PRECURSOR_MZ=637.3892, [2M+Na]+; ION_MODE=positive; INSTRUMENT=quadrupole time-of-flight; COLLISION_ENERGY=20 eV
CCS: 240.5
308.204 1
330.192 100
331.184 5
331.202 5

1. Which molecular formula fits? C15H25N5O2
